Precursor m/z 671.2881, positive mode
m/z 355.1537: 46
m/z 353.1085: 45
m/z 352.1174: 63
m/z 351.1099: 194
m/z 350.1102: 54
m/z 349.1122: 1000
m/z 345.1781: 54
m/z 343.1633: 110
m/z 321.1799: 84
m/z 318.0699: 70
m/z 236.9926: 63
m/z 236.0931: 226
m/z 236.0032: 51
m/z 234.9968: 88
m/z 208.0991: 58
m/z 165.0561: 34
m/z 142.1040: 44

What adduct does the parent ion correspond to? [2M+H]+. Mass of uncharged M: 335.1401. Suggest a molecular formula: C17H22ClN3O2. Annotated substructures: amide, lactam, aniline nitrogen, benzene ring, piperazine, aryl chloride. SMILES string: CN1CCC(C(=O)N2CCN(c3ccc(Cl)cc3)CC2)CC1=O. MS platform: Bruker timsTOF Pro 2. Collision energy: 40 eV. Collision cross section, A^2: 247.4.
